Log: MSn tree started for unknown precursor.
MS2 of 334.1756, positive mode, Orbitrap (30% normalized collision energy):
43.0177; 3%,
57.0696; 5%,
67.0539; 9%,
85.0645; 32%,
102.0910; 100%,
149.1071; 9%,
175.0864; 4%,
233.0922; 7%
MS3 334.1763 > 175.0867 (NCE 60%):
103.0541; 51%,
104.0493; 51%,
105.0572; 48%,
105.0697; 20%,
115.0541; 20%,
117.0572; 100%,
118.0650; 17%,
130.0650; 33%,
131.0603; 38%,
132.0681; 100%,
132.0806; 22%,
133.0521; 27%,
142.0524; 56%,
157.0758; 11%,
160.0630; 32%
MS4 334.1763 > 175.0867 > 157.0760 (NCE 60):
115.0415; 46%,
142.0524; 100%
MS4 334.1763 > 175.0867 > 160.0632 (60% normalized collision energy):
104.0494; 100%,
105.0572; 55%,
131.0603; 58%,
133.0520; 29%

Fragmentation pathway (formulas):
C17H24N3O4+ -(C7H13NO3)-> C10H11N2O+ -(H2O)-> C10H9N2+
C17H24N3O4+ -(C7H13NO3)-> C10H11N2O+ -(CH3)-> C9H8N2O+
adduct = [M+H]+
formula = C17H23N3O4
smiles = COC(=O)N1CCc2ccc(NC(=O)NC3CCOCC3)cc2C1
